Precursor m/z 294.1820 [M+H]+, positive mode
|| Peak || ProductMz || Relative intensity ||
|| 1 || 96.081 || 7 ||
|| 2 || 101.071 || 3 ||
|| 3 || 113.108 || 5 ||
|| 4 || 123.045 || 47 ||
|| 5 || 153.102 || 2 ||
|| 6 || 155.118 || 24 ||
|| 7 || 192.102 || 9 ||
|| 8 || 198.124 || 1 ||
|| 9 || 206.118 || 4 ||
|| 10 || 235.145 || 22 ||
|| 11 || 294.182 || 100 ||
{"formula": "C15H23N3O3", "fragments": "235.145 C13H19N2O2+, 155.118 C8H15N2O+, 123.045 C7H7O2+", "groups": "amide; tertiary amine; piperidine; furan", "smiles": "CNC(=O)CN1CCC(NC(=O)c2cc(C)oc2C)CC1", "instrument": "Bruker timsTOF Pro 2", "collision_energy": "20 eV", "ccs": "172.9"}
